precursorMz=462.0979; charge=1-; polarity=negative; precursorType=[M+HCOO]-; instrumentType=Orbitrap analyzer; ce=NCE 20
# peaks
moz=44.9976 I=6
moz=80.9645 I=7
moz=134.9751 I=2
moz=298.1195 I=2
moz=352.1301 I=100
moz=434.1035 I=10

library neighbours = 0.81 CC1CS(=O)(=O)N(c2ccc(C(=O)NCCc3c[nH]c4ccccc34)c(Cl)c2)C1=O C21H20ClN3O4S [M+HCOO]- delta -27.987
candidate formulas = C19H19N3O6S (+0.6 ppm), C13H25Cl2N5O4S (-1.8 ppm), C21H24NO2PS2 (+2.6 ppm), C16H26ClF2NO3S2 (-3.3 ppm), C16H17F6NO5 (-3.3 ppm); 108 CHNOPSFCl formulas within 5 ppm
formula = C19H19N3O6S
fragments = 352.1301 C19H18N3O4-
smiles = O=C(c1cccc(N2C(=O)CCS2(=O)=O)c1)N1CCN(C(=O)c2ccco2)CC1
